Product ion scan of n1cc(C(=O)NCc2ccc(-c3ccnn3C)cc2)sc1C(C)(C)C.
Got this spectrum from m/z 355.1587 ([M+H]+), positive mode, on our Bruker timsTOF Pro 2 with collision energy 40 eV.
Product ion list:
86.0066 → 11 (C3H4NS+); 127.0464 → 13 (C6H9NS+); 142.0695 → 23 (C7H12NS+); 171.0927 → 70 (C11H11N2+); 325.1124 → 18 (C17H17N4OS+); 339.1282 → 52 (C18H19N4OS+); 340.1356 → 52 (C18H20N4OS+); 355.1597 → 100 (C19H23N4OS+)
